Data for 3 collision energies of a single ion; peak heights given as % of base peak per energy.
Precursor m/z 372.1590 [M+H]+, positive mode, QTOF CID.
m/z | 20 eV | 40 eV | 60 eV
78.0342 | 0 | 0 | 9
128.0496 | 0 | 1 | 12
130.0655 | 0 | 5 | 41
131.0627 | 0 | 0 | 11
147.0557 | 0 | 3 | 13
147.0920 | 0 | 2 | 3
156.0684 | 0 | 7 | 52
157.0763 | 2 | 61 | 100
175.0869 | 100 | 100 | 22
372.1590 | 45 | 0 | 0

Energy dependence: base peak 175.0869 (C10H11N2O+) at low CE -> 157.0763 (C10H9N2+) at high CE.
{"fragments": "175.0869 C10H11N2O+, 157.0763 C10H9N2+, 156.0684 C10H8N2+, 147.0557 C8H7N2O+, 130.0655 C9H8N+, 128.0496 C9H6N+", "formula": "C19H22ClN5O", "smiles": "O=C(c1cccnc1N1CCCC1)N1CCN(c2ccncc2Cl)CC1", "name": "1-(3-chloropyridin-4-yl)-4-[2-(pyrrolidin-1-yl)pyridine-3-carbonyl]piperazine"}
